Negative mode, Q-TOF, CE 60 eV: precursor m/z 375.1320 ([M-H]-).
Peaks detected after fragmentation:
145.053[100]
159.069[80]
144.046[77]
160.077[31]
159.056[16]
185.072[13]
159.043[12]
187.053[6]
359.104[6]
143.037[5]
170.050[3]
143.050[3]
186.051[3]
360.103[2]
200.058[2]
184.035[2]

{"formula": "C20H19F3N2O2", "smiles": "Cc1cc(C(F)(F)F)ccc1CNC(=O)c1ccc2c(c1)NC(=O)C2(C)C"}
